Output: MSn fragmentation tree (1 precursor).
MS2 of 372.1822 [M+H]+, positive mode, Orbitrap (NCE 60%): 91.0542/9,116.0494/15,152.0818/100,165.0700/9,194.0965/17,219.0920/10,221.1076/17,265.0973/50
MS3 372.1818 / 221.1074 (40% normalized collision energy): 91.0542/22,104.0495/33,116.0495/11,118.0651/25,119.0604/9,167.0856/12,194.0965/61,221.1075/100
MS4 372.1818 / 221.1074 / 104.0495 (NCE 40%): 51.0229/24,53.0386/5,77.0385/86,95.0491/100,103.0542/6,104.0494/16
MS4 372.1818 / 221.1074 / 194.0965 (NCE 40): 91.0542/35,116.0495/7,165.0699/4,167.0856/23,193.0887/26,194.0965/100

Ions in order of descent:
C22H22N5O+, minus C7H9N3O gives C15H13N2+, minus CHN gives C14H12N+
{"formula": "C22H21N5O", "smiles": "CCc1ncn(C)c1NC(=O)c1cc(-c2ccccc2)n(-c2ccccc2)n1"}
